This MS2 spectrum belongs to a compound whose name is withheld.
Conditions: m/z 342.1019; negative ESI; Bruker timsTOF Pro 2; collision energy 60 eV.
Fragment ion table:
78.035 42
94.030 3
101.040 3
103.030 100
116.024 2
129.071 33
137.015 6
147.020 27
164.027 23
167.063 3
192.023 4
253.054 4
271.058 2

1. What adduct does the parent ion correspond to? [M-H]-
2. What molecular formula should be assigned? C18H18ClN3O2
3. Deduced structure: NC(=O)c1ncccc1C(=O)NCC1(c2ccc(Cl)cc2)CCC1
4. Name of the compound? N3-{[1-(4-chlorophenyl)cyclobutyl]methyl}pyridine-2,3-dicarboxamide
